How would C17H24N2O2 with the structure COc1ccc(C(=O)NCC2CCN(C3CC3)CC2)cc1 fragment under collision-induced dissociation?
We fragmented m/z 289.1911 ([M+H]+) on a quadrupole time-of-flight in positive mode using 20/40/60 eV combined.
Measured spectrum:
MAJOR (> 30 %): 135.045 / 289.192
MODERATE (5–30 %): 77.039 / 138.128 / 107.050 / 92.026
